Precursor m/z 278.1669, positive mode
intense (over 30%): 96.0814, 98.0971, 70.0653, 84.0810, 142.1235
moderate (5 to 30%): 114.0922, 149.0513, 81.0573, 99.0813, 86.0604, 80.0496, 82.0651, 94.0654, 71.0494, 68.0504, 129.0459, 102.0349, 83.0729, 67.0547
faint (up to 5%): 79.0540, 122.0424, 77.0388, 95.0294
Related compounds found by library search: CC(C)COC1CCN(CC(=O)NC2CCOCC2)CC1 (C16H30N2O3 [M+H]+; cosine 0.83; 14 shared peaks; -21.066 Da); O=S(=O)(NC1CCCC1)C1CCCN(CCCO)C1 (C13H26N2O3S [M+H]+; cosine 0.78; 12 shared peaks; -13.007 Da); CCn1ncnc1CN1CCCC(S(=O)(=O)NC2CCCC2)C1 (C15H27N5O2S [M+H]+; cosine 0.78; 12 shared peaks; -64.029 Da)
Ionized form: [M+H]+
Possible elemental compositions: C15H20FN3O (+2.1 ppm), C10H20F5N3 (+6.8 ppm), C10H23N5O2S (+8.6 ppm); 10 CHNOPSFCl formulas within 10 ppm
Molecular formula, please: C15H20FN3O
Determine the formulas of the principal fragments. 149.0513 C8H6FN2+, 142.1235 C8H16NO+, 114.0922 C6H12NO+, 98.0971 C6H12N+, 96.0814 C6H10N+, 84.0810 C5H10N+, 81.0573 C5H7N+, 70.0653 C4H8N+
Best-matching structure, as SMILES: CCOC1CCCN(Cc2nc3c(F)cccc3[nH]2)C1
Instrument: Bruker timsTOF Pro 2
Energy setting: 60 eV
CCS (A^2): 162.8
